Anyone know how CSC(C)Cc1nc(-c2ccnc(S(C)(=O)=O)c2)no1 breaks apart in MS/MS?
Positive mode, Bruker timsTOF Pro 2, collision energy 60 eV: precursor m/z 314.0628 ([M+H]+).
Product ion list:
MZ <- c(75.026, 76.018, 91.030, 92.037, 103.029, 118.040, 119.024, 121.040, 135.043, 137.035, 172.051, 183.023, 186.067, 190.062, 199.018, 204.077)
intensity <- c(24, 6, 6, 13, 37, 6, 52, 65, 7, 100, 15, 9, 5, 34, 9, 9)
annotation <- c("C3H7S+", "C5H2N+", "C5H3N2+", "C5H4N2+", NA, "C6H4N3+", NA, NA, NA, NA, NA, NA, "C10H8N3O+", NA, NA, NA)
